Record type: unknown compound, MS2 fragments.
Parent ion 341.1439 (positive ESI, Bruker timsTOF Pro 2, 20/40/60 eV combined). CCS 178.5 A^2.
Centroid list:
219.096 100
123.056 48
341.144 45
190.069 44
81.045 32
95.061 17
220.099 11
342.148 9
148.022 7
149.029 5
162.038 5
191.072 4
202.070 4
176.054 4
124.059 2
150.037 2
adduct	[M+H]+
formula	C18H20N4OS
smiles	O=C(CCc1c[nH]cn1)N1CCCC(c2nc3ccccc3s2)C1
